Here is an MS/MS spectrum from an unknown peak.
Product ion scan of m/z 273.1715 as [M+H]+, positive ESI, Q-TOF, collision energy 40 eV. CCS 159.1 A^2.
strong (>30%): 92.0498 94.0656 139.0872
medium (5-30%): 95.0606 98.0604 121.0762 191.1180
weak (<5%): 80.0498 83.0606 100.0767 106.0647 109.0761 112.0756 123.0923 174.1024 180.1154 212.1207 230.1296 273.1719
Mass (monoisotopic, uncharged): 272.1637. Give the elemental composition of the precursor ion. C15H21N4O+. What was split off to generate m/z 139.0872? C8H10N2. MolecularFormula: C15H20N4O. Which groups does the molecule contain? tertiary amine; pyridine; morpholine; pyrazole. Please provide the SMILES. Cc1cnn(CC2CN(Cc3cccnc3)CCO2)c1.
